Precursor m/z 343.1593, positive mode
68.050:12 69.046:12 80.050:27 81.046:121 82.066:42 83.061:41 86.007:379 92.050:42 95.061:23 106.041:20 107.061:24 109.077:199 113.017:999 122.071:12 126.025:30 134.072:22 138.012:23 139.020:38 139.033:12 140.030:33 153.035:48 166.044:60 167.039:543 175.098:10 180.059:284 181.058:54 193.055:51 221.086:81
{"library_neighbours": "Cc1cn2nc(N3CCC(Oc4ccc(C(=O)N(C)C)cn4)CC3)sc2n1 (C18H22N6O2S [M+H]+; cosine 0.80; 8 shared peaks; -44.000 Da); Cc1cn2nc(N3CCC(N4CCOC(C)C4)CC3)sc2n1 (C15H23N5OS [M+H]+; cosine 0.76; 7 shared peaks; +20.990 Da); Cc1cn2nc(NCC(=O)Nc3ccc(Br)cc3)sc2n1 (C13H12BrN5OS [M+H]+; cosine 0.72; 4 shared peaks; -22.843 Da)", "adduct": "[M+H]+", "formula": "C18H22N4OS", "smiles": "c1ccc(C)c(OC2CCN(c3nn4cc(C)nc4s3)CC2)c1C", "name": "4-(2,6-dimethylphenoxy)-1-{6-methylimidazo[2,1-b][1,3,4]thiadiazol-2-yl}piperidine", "instrument": "Bruker timsTOF Pro 2", "collision_energy": "60 eV", "ccs": "188.3"}
